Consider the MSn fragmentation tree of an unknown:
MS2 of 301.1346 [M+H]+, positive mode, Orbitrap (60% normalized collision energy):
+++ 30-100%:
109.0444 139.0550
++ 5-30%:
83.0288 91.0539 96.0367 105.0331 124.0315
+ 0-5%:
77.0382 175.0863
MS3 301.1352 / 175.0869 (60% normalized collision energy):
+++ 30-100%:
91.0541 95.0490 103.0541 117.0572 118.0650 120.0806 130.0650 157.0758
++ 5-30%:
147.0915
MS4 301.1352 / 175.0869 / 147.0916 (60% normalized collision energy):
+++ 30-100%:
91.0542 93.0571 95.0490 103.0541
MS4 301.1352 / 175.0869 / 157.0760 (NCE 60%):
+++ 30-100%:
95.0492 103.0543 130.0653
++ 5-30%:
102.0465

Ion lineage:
C17H18FN2O2+, minus C7H7FO gives C10H11N2O+, minus CO gives C9H11N2+
C17H18FN2O2+, minus C7H7FO gives C10H11N2O+, minus H2O gives C10H9N2+
Identify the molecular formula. C17H17FN2O2
Any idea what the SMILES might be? COc1cccc(CNc2ccc3c(c2)C(=O)NCC3)c1F
